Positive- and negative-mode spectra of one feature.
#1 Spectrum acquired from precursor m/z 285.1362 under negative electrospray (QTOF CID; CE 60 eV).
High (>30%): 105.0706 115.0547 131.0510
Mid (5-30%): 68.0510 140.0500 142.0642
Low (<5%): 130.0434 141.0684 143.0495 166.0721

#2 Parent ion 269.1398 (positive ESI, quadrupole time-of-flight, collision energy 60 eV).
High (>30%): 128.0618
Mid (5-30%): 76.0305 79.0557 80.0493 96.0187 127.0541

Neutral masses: 286.1435 from 285.1362 as [M-H]-; 286.1431 from 269.1398 as [M+H-H2O]+.
formula: C15H18N4O2
fragments: from the [M-H]- precursor, 131.0510 C9H7O-, 115.0547 C9H7-, 105.0706 C8H9-, 68.0510 C4H6N-
smiles: CCn1nncc1C(=O)NCC1(O)Cc2ccccc2C1
